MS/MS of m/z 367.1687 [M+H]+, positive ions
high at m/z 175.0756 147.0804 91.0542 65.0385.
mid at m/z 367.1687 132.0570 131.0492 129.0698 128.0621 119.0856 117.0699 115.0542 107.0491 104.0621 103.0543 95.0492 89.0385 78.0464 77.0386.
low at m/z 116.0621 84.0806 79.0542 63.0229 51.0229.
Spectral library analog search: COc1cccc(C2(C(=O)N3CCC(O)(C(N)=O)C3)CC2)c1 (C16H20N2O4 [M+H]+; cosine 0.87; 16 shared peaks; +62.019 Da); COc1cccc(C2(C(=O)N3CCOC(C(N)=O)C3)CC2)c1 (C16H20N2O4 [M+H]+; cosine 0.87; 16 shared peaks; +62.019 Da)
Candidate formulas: C18H26N2O4S (+0.3 ppm), C13H24ClF5N4 (+1.3 ppm), C18H24ClFN4O (-2.3 ppm), C11H23F5N6S (-3.0 ppm), C15H24F6O3 (-4.2 ppm); 39 CHNOPSFCl formulas within 5 ppm
Determine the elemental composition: C18H26N2O4S
Motif-indicating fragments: 77.0386 = phenyl
Substructures: amide, methoxy, sulfonamide, benzene ring, piperidine
Molecular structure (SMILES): COc1ccccc1C1(C(=O)NC2CCN(S(=O)(=O)CC)CC2)CC1
Instrument: Orbitrap ID-X, MSn scans merged into one pseudo-MS2
Which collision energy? merged NCE 20/30/40/60
